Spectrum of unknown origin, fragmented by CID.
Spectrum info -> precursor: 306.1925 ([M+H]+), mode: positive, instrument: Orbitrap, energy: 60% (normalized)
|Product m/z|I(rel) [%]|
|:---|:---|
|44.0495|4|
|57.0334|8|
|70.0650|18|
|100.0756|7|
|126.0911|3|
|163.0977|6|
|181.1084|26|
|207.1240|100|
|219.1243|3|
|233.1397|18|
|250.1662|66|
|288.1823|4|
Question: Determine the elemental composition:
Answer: C15H23N5O2
Question: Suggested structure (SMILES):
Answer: CCC(=O)N1CCN(c2cc(N3CCOCC3)cnn2)CC1
